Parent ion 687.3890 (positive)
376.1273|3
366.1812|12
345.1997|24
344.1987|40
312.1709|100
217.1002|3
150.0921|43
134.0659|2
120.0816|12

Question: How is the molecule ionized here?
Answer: [2M+H]+
Question: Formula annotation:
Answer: C19H25N3O3
Question: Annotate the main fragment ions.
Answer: 344.1987 C19H26N3O3+, 312.1709 C18H22N3O2+, 150.0921 C9H12NO+, 120.0816 C8H10N+
Question: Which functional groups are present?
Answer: methoxy, urea, pyridine, pyrrolidine, furan
Question: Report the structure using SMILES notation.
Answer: CCC(NC(=O)N1CCCC1c1ccc(COC)o1)c1ccncc1
Question: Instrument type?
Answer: Bruker timsTOF Pro 2
Question: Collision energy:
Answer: 40 eV
Question: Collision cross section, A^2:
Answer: 260.2
